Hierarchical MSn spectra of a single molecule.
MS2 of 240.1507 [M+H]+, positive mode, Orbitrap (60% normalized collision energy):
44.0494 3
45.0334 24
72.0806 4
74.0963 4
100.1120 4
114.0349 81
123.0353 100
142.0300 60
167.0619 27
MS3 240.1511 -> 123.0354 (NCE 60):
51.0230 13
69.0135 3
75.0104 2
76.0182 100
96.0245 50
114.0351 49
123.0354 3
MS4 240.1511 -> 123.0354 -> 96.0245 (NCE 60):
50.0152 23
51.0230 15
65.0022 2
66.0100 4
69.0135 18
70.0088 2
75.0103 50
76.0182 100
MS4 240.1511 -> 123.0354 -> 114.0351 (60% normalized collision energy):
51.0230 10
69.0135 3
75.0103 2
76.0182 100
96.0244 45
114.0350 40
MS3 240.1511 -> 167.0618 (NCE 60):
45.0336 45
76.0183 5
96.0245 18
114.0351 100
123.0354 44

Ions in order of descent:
C12H19FN3O+ -(C6H15NO)-> C6H4FN2+ -(CHN)-> C5H3FN+
C12H19FN3O+ -(C4H11N)-> C8H8FN2O+
What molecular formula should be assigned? C12H18FN3O
Give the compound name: Melanin probe-1
Deduced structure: CCN(CC)CCNC(=O)c1ccc(F)cn1
